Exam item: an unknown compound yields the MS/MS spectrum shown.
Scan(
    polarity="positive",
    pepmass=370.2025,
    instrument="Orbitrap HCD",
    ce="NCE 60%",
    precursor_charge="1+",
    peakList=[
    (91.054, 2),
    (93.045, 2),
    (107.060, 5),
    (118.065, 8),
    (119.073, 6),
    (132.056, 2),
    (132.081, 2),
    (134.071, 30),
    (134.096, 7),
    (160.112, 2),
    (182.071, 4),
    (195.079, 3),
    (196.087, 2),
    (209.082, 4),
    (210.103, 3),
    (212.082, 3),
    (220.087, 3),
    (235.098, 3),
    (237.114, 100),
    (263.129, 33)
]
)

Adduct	[M+H]+
Fragments	263.129 C16H15N4+, 237.114 C14H13N4+, 220.087 C14H10N3+, 209.082 C12H9N4+, 195.079 C12H9N3+, 134.096 C9H12N+, 119.073 C8H9N+, 118.065 C8H8N+
Formula	C23H23N5
Rdbe	15
Groups	aniline nitrogen, benzene ring, piperazine, pyrazole
Name	1-(2-METHYLPHENYL)-4-{2-PHENYLPYRAZOLO[1,5-A]PYRAZIN-4-YL}PIPERAZINE
Smiles	Cc1ccccc1N1CCN(c2nccn3nc(-c4ccccc4)cc23)CC1
